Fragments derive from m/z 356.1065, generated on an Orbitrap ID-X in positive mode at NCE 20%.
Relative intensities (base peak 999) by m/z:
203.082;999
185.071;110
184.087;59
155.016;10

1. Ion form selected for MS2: [M+H]+
2. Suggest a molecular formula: C18H17N3O3S
3. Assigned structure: Cc1ccc(S(=O)(=O)NC(=O)c2cc(C)n(-c3ccccc3)n2)cc1
